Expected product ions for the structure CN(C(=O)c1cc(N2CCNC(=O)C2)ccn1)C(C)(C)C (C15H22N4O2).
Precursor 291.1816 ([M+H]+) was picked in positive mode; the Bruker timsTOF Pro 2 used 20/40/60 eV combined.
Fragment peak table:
99.056 2 / 119.061 3 / 121.077 2 / 148.088 7 / 176.083 42 / 194.094 6 / 217.109 20 / 235.121 100
Ion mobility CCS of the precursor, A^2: 175.6
